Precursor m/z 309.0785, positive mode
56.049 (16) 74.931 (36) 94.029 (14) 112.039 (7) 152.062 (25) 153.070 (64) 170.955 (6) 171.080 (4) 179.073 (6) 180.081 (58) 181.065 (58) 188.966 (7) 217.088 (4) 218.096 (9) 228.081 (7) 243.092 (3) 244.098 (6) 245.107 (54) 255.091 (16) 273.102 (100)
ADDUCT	[M+H]+
CANDIDATE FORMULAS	C10H14ClF5N2O (-0.8 ppm), C18H13ClN2O (-1.4 ppm), C12H14F2O7 (+1.5 ppm), C8H16N6O3S2 (-4.2 ppm), C7H15ClF2N4O5 (+4.3 ppm); 31 CHNOPSFCl formulas within 5 ppm
FORMULA	C18H13ClN2O
RDBE	13
GROUPS	amide; benzene ring; pyridine; aryl chloride
SMILES	c1cc(C(=O)Nc2cccnc2Cl)ccc1-c1ccccc1
NAME	N-(2-chloro-3-pyridinyl)[1,1'-biphenyl]-4-carboxamide
INSTRUMENT	Orbitrap ID-X
COLLISION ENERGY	NCE 60%
